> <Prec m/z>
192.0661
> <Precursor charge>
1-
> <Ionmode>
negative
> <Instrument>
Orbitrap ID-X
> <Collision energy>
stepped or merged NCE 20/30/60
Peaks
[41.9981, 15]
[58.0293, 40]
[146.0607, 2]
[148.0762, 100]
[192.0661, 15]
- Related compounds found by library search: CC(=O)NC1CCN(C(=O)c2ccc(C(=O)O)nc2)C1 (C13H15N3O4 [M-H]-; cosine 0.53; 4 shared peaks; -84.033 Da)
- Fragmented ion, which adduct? [M-H]-
- Give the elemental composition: C10H11NO3
- What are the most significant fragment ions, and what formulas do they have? 148.0762 C9H10NO-, 58.0293 C2H4NO-, 41.9981 CNO-
- Canonical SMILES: CC(=O)NCc1ccc(C(=O)O)cc1
- So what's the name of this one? 4-(acetamidomethyl)benzoic acid
